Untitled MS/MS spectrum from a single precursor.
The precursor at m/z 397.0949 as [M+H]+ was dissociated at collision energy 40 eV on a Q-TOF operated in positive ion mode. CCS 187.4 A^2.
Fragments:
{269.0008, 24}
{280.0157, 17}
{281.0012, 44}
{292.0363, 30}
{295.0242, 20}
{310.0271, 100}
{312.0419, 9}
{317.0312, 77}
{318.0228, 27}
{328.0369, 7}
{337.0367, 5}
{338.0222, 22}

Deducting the [M+H]+ adduct from the precursor gives 397.0949 - 1.0073 = 396.0876 Da.
Mass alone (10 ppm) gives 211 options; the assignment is C17H15F3N4O2S, error +2.1 ppm, RDBE 11.
My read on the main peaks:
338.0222 C14H7F3N3O2S+, loss of C3H9N
312.0419 C13H9F3N3OS+, loss of C4H7NO
310.0271 C13H7F3N3OS+, loss of C4H9NO
281.0012 C12H4F3N2OS+, loss of C5H12N2O
280.0157 C12H5F3N3S+, loss of C5H11NO2
Formula C17H15F3N4O2S - structure CC(C)NC(=O)Cc1nc2c(-c3cccc(C(F)(F)F)c3)nsc2c(=O)[nH]1.
